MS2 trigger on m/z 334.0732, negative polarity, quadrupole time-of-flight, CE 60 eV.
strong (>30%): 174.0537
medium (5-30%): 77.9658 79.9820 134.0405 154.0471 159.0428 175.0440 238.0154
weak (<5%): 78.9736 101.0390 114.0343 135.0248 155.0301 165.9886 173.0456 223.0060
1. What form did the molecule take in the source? [M-H]-
2. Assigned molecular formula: C14H16F3NO3S
3. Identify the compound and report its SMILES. Cc1ccc(S(=O)(=O)NC2C=CC(CO)C2)cc1C(F)(F)F
